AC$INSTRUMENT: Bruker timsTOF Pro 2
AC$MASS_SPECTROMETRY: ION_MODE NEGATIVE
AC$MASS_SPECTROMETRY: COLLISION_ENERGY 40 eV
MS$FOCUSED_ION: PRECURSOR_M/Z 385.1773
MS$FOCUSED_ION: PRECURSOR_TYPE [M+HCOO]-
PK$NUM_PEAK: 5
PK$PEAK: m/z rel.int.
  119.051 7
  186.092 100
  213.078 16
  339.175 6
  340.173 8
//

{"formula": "C20H24N2O3", "smiles": "O=C(CCCNC(=O)C1CC1)NC(c1cc2ccccc2o1)C1CC1"}
